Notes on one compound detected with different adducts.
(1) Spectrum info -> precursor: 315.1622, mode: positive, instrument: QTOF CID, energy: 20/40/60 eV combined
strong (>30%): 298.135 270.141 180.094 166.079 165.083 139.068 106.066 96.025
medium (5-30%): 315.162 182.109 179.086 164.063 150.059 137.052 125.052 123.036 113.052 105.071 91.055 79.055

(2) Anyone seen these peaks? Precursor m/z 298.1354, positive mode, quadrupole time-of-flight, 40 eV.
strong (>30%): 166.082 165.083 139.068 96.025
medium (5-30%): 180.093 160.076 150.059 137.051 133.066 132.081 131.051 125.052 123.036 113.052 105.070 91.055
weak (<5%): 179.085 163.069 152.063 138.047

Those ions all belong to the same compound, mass 314.1549 from 315.1622 as [M+H]+, 314.1547 from 298.1354 as [M+H-NH3]+.
{"formula": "C17H19FN4O", "fragments": "from the [M+H-NH3]+ precursor, 180.093 C9H11FN3+; 165.083 C9H10FN2+; 139.068 C7H8FN2+; 137.051 C7H6FN2+; 96.025 C5H3FN+", "smiles": "NC(C(=O)N1CCN(c2ccc(F)cn2)CC1)c1ccccc1"}
